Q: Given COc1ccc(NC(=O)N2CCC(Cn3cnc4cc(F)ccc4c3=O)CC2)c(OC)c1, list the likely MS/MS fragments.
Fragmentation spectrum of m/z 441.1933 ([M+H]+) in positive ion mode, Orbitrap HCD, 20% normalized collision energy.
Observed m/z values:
strong (>30%): 288.1144 [C15H15FN3O2+]
medium (5-30%): 98.0961 [C6H12N+] 262.1349 [C14H17FN3O+] 441.1932 [C23H26FN4O4+]
weak (<5%): 180.0654 [C9H10NO3+]
